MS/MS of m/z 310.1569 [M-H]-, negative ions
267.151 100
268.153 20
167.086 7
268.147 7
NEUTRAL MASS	311.1634
FORMULA	C18H21N3O2
GROUPS	amide; urea; benzene ring
SMILES	Cc1cccc(-c2cccc(CNC(=O)C(C)NC(N)=O)c2)c1
INSTRUMENT	Bruker timsTOF Pro 2
COLLISION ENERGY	20/40 eV combined
CCS	181.6
